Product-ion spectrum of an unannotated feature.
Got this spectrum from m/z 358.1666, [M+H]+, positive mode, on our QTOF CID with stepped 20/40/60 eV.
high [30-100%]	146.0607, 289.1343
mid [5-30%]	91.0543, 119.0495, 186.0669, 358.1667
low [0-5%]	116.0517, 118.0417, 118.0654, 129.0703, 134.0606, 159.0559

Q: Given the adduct [M+H]+, what is the neutral mass? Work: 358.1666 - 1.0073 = 357.1593 Da.
Within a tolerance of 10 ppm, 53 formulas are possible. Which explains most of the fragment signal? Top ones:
C21H19N5O +1.0 ppm, 99%
C18H20FN5O2 -2.2 ppm, 99%
C13H23N7O3S +2.8 ppm, 94%
Result: C21H19N5O (+1.0 ppm, RDBE 15). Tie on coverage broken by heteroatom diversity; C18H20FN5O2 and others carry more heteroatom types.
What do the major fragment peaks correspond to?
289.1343 C19H17N2O+, loss of C2H3N3
186.0669 C10H8N3O+, loss of C11H12N2
146.0607 C9H8NO+, loss of C12H12N4
134.0606 C8H8NO+, loss of C13H12N4
129.0703 C10H9+, loss of C11H11N5O
119.0495 C8H7O+, loss of C13H13N5
91.0543 C7H7+, loss of C14H13N5O; benzyl/tropylium
Here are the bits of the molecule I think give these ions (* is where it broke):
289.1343 *Cc1ccccc1C(=O)N1CC(C#N)C(c2ccccc2)C1
186.0669 *C(=O)c1ccccc1Cn1cncn1
119.0495 *Cc1ccccc1C(*)=O
Identification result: (3S,4R)-4-phenyl-1-{2-[(1H-1,2,4-triazol-1-yl)methyl]benzoyl}pyrrolidine-3-carbonitrile (C21H19N5O) with SMILES N#CC1CN(C(=O)c2ccccc2Cn2cncn2)CC1c1ccccc1.
